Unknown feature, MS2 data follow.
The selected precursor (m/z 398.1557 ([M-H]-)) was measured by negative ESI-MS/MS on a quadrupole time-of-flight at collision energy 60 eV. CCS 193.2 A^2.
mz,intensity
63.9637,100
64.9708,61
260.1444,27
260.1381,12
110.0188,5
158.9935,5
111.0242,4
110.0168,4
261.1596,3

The [M-H]- assignment implies a neutral mass of 398.1557 + 1.0073 = 399.1630 Da.
Of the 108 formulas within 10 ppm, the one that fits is C18H26FN3O4S (+0.4 ppm, RDBE 7).
Fragments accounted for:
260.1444 C11H22N3O2S-, loss of C7H3FO2
158.9935 C6H4FO2S-, loss of C12H21N3O2
64.9708 HO2S-, loss of C18H24FN3O2
63.9637 O2S-, loss of C18H25FN3O2
Fragments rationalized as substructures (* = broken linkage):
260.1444 *S(=O)(=O)N1CCN(CC2CCCCN2C)CC1
158.9935 *c1cc(F)cc(S(*)(=O)=O)c1
These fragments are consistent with 3-fluoro-5-({4-[(1-methylpiperidin-2-yl)methyl]piperazin-1-yl}sulfonyl)benzoic acid, C18H26FN3O4S (C(=O)(O)c1cc(F)cc(S(=O)(=O)N2CCN(CC3CCCCN3C)CC2)c1).
